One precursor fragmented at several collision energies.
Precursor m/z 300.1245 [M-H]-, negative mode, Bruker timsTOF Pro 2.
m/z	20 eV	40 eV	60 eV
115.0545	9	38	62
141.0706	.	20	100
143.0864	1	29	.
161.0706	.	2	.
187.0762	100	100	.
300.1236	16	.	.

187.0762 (C12H11O2-) rules the low-energy spectrum, and 141.0706 (C11H9-) rules the high-energy one.
{"fragments": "187.0762 C12H11O2-, 143.0864 C11H11-, 141.0706 C11H9-, 115.0545 C9H7-", "formula": "C17H19NO4", "smiles": "O=C(O)C1COCCN1C(=O)C1CC12CCc1ccccc12"}
